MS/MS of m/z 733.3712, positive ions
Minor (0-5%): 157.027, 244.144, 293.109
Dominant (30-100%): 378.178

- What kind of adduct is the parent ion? [2M+Na]+
- what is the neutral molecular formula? C20H25N3O3
- What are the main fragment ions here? 378.178 C20H25N3NaO3+
- How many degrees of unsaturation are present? 10
- Annotation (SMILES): CC(C)c1noc(C23CCCC2CN(Cc2ccccc2C(=O)O)C3)n1
- Instrument: Bruker timsTOF Pro 2
- CE: stepped 20/40/60 eV
- CCS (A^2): 266.5
